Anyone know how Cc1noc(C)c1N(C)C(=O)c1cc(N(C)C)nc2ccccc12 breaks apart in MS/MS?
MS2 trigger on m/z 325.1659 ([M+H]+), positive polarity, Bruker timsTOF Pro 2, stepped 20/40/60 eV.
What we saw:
above 30% of base peak at m/z 198.104, 215.116, 325.163.
5-30% at m/z 130.065, 144.081, 154.055, 157.077, 171.093, 172.102, 183.075, 183.079, 256.141.
